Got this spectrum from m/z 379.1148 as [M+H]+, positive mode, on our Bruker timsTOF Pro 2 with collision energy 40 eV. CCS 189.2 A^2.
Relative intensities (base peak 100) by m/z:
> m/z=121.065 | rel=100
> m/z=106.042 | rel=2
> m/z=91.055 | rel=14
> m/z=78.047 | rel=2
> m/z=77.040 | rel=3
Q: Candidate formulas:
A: C10H15F5N6O4 (+0.1 ppm), C18H22N2O3S2 (+0.9 ppm), C10H16ClFN10O3 (-1.1 ppm), C11H20ClN8O3P (-2.5 ppm), C21H18N2O3S (+9.8 ppm); 148 CHNOPSFCl formulas within 10 ppm
Q: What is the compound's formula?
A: C18H22N2O3S2
Q: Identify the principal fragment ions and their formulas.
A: 121.065 C8H9O+, 91.055 C7H7+
Q: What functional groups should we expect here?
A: methoxy, sulfonamide, thioether, benzene ring, pyridine, piperidine
Q: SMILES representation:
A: c1nc(SCc2cccc(OC)c2)ccc1S(=O)(=O)N1CCCCC1
